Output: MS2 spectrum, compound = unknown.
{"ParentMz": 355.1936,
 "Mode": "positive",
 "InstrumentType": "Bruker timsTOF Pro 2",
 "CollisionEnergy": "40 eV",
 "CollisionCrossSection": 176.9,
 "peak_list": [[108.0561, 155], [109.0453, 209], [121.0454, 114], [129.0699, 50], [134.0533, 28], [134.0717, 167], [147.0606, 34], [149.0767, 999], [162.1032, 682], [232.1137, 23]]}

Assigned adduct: [M+H]+. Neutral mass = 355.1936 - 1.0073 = 354.1863 Da.
Taking C20H23FN4O from the 46 candidates at 10 ppm (+2.1 ppm error, RDBE 11).
Main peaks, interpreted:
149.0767 C10H10F+, loss of C10H14N4O
147.0606 C10H8F+, loss of C10H16N4O
134.0717 C7H8N3+, loss of C13H16FNO
129.0699 C10H9+, loss of C10H15FN4O
121.0454 C8H6F+, loss of C12H18N4O
109.0453 C7H6F+, loss of C13H18N4O; fluorobenzyl
108.0561 C5H6N3+, loss of C15H18FNO
Which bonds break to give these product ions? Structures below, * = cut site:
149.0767 *C1(c2cccc(F)c2)CCC1
147.0606 *C1(c2cccc(F)c2)CCC1
129.0699 *c1cccc(C2(*)CCC2)c1
The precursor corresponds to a C20H23FN4O species with structure c1(N2CCCC(NC(=O)C3(c4cccc(F)c4)CCC3)C2)ncccn1.
